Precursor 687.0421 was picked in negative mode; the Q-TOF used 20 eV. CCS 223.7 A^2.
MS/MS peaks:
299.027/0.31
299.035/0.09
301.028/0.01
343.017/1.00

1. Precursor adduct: [2M-H]-
2. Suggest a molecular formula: C11H12N4O5S2
